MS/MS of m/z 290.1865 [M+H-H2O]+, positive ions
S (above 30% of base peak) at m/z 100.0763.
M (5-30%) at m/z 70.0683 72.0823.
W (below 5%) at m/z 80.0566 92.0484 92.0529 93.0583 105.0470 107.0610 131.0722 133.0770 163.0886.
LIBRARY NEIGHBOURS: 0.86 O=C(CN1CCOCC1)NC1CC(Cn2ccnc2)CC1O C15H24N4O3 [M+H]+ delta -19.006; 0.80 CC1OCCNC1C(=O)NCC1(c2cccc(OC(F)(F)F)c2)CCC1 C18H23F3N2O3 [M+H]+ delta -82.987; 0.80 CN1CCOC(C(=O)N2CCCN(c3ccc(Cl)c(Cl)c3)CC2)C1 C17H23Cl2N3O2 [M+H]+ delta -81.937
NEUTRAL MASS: 307.1896
FORMULA: C16H25N3O3
FRAGMENTS: 105.0470 C6H5N2+; 100.0763 C5H10NO+; 93.0583 C6H7N+; 92.0484 C6H6N+; 72.0823 C4H10N+
DIAGNOSTIC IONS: 100.0763 = methylene-morpholinium
SMILES: CC(NC(=O)c1ccc(CN2CCOCC2)cn1)C(C)(C)O
INSTRUMENT: Bruker timsTOF Pro 2
COLLISION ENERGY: 60 eV
CCS: 171.4
